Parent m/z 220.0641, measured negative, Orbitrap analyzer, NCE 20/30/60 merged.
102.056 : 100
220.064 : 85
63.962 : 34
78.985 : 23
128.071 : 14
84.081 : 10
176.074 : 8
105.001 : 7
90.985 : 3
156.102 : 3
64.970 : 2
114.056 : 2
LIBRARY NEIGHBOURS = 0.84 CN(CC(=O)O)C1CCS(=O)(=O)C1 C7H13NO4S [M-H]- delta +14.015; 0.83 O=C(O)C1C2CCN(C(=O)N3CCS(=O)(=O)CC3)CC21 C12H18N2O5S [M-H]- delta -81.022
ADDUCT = [M-H]-
CANDIDATE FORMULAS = C9H8FN5O (+0.4 ppm), C9H16FNS2 (+2.5 ppm), C11H12ClN3 (-2.7 ppm), C8H15NO4S (-3.6 ppm); 5 CHNOPSFCl formulas within 5 ppm
FORMULA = C8H15NO4S
SMILES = C1CN(C(C)(C)C(=O)O)CCS1(=O)=O
